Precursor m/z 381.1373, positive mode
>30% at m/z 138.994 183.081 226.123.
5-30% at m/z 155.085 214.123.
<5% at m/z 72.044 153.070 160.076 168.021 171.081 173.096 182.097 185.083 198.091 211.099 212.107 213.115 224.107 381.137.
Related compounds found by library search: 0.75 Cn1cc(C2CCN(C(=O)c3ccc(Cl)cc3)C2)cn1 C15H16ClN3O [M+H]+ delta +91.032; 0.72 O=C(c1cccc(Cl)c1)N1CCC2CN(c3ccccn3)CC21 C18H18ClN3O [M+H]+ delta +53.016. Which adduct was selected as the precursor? [M+H]+. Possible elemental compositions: C12H24N6O4S2 (-0.1 ppm), C11H26ClFN4O5S (+1.0 ppm), C22H21ClN2O2 (+2.3 ppm), C13H25F4N2O2PS (-2.7 ppm), C14H22ClF5N2O2 (+2.7 ppm); 64 CHNOPSFCl formulas within 5 ppm. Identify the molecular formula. C22H21ClN2O2. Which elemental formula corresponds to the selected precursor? C22H22ClN2O2+. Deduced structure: O=C(c1ccc(Cl)cc1)N1CCC(=Cc2ccc(C3=NCCO3)cc2)CC1. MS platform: Orbitrap ID-X. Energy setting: NCE 45.
